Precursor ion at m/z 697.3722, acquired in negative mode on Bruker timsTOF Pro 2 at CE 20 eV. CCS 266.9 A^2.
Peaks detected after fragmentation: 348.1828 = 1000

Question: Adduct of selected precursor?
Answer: [2M-H]-
Question: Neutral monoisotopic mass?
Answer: 349.1903
Question: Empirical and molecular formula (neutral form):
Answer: C20H23N5O
Question: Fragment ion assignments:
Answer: 348.1828 C20H22N5O-
